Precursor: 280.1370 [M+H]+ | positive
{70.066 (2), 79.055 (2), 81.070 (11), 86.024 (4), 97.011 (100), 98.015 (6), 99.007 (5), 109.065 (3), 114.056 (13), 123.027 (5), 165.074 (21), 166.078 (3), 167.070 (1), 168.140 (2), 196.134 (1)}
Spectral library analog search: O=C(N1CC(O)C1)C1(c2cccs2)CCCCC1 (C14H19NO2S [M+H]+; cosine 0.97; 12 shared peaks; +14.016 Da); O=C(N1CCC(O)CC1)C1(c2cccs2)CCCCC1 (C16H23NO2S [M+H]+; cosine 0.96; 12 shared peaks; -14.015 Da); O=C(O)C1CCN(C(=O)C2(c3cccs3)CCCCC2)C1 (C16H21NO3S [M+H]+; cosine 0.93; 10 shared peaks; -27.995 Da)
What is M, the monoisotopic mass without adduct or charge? 279.1293
Composition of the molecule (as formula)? C15H21NO2S
Q: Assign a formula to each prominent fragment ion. 165.074 C10H13S+, 123.027 C7H7S+, 114.056 C5H8NO2+, 97.011 C5H5S+, 86.024 C3H4NO2+, 81.070 C6H9+
Give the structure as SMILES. O=C(N1CCC(O)C1)C1(c2cccs2)CCCCC1
MS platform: Bruker timsTOF Pro 2
Energy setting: 40 eV
CCS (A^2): 160.8
